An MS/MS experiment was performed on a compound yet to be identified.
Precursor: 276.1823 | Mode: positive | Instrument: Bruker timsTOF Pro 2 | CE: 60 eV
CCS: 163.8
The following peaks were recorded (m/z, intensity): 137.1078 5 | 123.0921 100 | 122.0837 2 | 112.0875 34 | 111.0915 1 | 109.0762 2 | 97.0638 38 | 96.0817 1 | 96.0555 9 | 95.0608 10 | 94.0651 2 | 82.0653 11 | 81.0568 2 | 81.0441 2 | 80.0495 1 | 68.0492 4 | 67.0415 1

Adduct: [M+H]+
Fragments: 137.1078 C8H13N2+, 123.0921 C7H11N2+, 112.0875 C5H10N3+, 96.0555 C4H6N3+, 95.0608 C5H7N2+
Formula: C14H21N5O
Smiles: Cc1cc(NC(=O)CCc2c(C)nn(C)c2C)n(C)n1
